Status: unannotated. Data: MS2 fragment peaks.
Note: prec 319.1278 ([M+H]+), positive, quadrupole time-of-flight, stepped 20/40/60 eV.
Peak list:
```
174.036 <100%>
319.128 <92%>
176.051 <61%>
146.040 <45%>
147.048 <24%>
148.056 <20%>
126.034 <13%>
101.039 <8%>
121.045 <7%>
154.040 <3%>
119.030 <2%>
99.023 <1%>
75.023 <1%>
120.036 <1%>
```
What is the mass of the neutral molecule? 318.1202
Precursor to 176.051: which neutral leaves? C7H13NS
What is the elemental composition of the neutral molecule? C17H19FN2OS
Proposed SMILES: CSCC1CCCN(C(=O)c2ccc(F)c3ccncc23)C1
